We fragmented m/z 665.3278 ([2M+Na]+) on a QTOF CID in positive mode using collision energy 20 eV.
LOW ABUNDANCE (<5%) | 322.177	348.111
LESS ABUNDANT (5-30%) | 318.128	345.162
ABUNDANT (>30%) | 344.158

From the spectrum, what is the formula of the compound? C16H23N3O4
